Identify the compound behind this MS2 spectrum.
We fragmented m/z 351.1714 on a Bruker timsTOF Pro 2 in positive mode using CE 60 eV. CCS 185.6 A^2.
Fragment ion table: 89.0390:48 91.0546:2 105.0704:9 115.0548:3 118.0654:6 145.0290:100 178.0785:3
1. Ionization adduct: [M+H]+
2. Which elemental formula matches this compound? C21H22N2O3
3. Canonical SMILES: O=C(NCc1ccccc1CN1CCOCC1)c1cc2ccccc2o1
